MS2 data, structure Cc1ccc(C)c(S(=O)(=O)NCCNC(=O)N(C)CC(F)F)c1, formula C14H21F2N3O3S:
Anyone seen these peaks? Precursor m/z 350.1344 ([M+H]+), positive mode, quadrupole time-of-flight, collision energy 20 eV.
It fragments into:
350.1352 (int. 147) "C14H22F2N3O3S+"
255.0800 (int. 314) "C11H15N2O3S+"
169.0321 (int. 248) "C8H9O2S+"
165.0839 (int. 249) "C6H11F2N2O+"
122.0418 (int. 28) "C4H6F2NO+"
105.0700 (int. 174) "C8H9+"
96.0622 (int. 999) "C3H8F2N+"
76.0560 (int. 26) "C3H7FN+"
CCS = 177.5
